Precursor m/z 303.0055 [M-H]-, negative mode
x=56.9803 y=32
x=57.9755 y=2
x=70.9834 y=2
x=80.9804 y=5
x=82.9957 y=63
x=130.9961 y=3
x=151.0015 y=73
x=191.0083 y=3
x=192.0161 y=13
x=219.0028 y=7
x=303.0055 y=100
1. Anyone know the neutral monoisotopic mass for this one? 304.0140
2. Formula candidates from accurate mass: C19H3F3O (-2.7 ppm), C14H9FN2OS2 (-4.1 ppm), C19H9ClS (+4.7 ppm); 38 CHNOPSFCl formulas within 5 ppm
3. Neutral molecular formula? C14H9FN2OS2
4. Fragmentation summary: 192.0161 C9H5FN2S-; 191.0083 C9H4FN2S-; 82.9957 C4H3S-; 80.9804 C4HS-
5. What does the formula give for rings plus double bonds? 11
6. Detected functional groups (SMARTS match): amide; benzene ring; thiophene; thiazole; aryl fluoride
7. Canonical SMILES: O=C(Nc1nc(-c2ccc(F)cc2)cs1)c1cccs1
8. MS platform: Orbitrap ID-X, MSn scans merged into one pseudo-MS2
9. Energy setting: NCE 20/40/45/60 merged
